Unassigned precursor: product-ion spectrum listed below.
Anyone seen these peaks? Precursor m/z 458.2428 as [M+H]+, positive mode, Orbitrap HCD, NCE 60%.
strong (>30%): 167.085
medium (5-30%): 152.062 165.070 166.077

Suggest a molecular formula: C28H31N3O3
2D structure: COC(=O)C(Cc1ccccc1)NC(=O)N1CCN(C(c2ccccc2)c2ccccc2)CC1
